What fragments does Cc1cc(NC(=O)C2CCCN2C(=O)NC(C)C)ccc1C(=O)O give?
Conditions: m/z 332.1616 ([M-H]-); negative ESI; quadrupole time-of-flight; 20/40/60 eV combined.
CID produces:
m/z 247.110 intensidad 100.0
m/z 203.120 intensidad 25.9
m/z 173.072 intensidad 3.6
m/z 150.057 intensidad 10.4
m/z 106.066 intensidad 77.6
CCS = 203.5
